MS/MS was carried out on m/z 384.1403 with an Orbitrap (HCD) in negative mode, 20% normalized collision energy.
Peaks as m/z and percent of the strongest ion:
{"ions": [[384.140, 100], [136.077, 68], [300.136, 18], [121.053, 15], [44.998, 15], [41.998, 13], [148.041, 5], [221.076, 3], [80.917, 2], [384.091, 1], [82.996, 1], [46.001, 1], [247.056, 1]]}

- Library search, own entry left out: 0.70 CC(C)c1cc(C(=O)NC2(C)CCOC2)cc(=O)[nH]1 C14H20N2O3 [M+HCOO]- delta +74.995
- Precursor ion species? [M-H]-
- Possible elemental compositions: C11H24ClN7O6 (-0.2 ppm), C15H18F3N7O2 (+0.4 ppm), C11H23F4N3O7 (+0.9 ppm), C13H23F3N5O3P (-3.9 ppm), C20H23N3O3S (+4.1 ppm); 46 CHNOPSFCl formulas within 5 ppm
- Formula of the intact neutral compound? C20H23N3O3S
- Major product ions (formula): 300.136 C16H18N3O3-; 148.041 C8H6NO2-; 136.077 C8H10NO-; 121.053 C7H7NO-; 41.998 CNO-
- Sum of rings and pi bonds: 11
- 2D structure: COc1ccc(C)cc1NC(=O)N1CC2CC(NC(=O)c3cccs3)C1C2
